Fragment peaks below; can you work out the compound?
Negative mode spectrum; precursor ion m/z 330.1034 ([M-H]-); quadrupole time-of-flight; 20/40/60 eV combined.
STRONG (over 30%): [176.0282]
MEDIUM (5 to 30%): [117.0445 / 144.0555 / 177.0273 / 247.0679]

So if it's [M-H]-, the molecule itself is 330.1034 + 1.0073 = 331.1107 Da.
58 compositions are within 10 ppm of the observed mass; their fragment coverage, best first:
C15H17N5O2S +1.1 ppm, 100%
C12H18FN5O3S -2.3 ppm, 100%
C10H12F3N9O -3.1 ppm, 100%
C10H18ClN9S +3.7 ppm, 100%
Equally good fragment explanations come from C15H17N5O2S and C10H12F3N9O. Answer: C15H17N5O2S, with +1.1 ppm error and RDBE 10.
Subformula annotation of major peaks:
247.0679 C11H11N4OS-, loss of C4H5NO
176.0282 C8H6N3S-, loss of C7H10N2O2
The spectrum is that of 3-cyclopropyl-1-{2-[(4-phenyl-4H-1,2,4-triazol-3-yl)sulfanyl]propanoyl}urea, C15H17N5O2S, SMILES CC(Sc1nncn1-c1ccccc1)C(=O)NC(=O)NC1CC1.
